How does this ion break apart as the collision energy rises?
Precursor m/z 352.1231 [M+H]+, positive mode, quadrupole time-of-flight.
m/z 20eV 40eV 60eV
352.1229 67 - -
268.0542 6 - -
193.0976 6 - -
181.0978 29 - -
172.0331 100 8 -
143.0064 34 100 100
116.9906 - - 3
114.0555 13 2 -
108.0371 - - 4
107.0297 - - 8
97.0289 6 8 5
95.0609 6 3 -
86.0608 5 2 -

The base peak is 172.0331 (C8H8ClFN+) when the collision energy is low and 143.0064 (C7H5ClF+) when it is high.
What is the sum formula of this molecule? C17H19ClFN3O2. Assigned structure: Fc1c(Cl)cccc1CNCC1CCOC1c1nc(C2CC2)no1. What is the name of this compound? [(3-chloro-2-fluorophenyl)methyl]({[(2S,3S)-2-(3-cyclopropyl-1,2,4-oxadiazol-5-yl)oxolan-3-yl]methyl})amine.
